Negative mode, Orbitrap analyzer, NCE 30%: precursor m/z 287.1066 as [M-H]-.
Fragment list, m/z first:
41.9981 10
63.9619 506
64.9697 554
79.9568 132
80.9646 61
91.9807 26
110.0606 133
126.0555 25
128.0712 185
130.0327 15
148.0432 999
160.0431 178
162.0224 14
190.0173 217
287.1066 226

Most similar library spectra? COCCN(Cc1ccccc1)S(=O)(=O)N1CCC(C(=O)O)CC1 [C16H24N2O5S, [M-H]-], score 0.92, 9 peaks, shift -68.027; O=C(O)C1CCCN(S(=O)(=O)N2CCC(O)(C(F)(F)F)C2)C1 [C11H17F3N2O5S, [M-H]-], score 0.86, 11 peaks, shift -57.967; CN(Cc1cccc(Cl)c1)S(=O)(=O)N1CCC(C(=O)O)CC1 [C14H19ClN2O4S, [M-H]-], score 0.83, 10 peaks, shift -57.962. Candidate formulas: C11H22ClFO5 (-0.4 ppm), C12H20N2O4S (-1.7 ppm), C14H21ClO4 (+3.6 ppm); 19 CHNOPSFCl formulas within 5 ppm. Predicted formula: C12H20N2O4S. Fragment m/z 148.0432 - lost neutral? C7H9NO2. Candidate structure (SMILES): C=CCN(CC=C)S(=O)(=O)N1CCC(C(=O)O)CC1.
